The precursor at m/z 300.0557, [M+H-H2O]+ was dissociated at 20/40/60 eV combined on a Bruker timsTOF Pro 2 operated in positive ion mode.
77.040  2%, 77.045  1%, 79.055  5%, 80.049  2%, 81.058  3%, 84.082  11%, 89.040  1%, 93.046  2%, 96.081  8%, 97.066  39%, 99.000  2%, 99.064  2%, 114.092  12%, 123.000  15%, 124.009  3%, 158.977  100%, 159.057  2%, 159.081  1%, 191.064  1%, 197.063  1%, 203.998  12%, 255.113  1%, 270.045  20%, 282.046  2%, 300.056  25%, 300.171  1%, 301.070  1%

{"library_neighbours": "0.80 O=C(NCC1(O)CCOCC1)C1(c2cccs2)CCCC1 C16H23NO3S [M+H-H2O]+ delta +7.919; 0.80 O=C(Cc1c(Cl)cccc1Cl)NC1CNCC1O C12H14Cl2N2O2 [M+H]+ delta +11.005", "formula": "C14H17Cl2NO3", "precursor_ion": "C14H16Cl2NO2+", "fragments": "270.045 C13H14Cl2NO+; 203.998 C8H8Cl2NO+; 158.977 C7H5Cl2+; 123.000 C7H4Cl+; 114.092 C6H12NO+; 97.066 C6H9O+; 96.081 C6H10N+; 84.082 C5H10N+", "groups": "amide; alcohol; benzene ring; aryl chloride", "smiles": "O=C(Cc1cc(Cl)ccc1Cl)NCC1(O)CCOCC1"}
